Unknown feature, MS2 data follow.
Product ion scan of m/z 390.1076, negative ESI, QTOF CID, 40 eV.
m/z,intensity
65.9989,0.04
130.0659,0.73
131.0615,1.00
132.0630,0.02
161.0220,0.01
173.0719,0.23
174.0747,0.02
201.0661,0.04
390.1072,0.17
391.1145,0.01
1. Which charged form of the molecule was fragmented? [M-H]-
2. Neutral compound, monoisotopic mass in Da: 391.1144
3. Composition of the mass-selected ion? C19H15F3N3O3-
4. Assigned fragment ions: 201.0661 C11H9N2O2-; 173.0719 C10H9N2O-; 131.0615 C8H7N2-; 65.9989 C3NO-
5. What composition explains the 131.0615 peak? C8H7N2-
6. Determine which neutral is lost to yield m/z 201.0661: C8H6F3NO
7. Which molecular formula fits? C19H16F3N3O3
8. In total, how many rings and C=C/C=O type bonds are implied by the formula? 12
9. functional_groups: amide, benzene ring, pyrazole, aryl fluoride
10. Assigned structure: Cc1ccc(-n2[nH]c(C(=O)NCc3ccc(OC(F)F)c(F)c3)cc2=O)cc1
11. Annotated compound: N-{[4-(difluoromethoxy)-3-fluorophenyl]methyl}-1-(4-methylphenyl)-5-oxo-2,5-dihydro-1H-pyrazole-3-carboxamide
